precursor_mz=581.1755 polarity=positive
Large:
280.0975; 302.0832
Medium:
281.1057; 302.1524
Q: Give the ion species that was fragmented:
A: [2M+Na]+
Q: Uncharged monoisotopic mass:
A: 279.0929
Q: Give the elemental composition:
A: C14H17NO3S
Q: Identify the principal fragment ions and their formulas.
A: 302.0832 C14H17NNaO3S+
Q: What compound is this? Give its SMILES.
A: Cc1cscc1C(=O)N1CCC2(CC1)CC2C(=O)O
Q: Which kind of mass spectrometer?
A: Bruker timsTOF Pro 2
Q: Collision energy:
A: 20 eV
Q: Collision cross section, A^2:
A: 286.8
